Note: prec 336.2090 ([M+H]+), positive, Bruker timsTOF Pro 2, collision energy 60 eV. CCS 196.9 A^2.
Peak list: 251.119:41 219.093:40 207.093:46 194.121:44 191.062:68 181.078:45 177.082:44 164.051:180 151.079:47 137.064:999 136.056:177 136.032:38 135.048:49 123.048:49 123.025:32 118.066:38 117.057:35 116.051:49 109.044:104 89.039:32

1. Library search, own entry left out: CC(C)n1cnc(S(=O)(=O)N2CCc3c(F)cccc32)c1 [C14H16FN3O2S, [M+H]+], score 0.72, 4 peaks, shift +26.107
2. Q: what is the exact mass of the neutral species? 335.2009
3. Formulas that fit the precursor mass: C19H30NO2P (+0.9 ppm), C18H26FN3O2 (+2.4 ppm), C13H27ClFN7 (+5.0 ppm), C16H34NO2PS (-9.1 ppm), C23H26FN (-9.6 ppm); 22 CHNOPSFCl formulas within 10 ppm
4. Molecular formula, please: C18H26FN3O2
5. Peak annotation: 164.051 C9H7FNO+, 137.064 C8H8FN+, 136.056 C8H7FN+
6. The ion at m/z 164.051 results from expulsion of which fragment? C9H20N2O
7. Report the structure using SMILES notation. COCC1(NC(=O)c2ccc(N3CCN(C)CC3)c(F)c2)CCC1
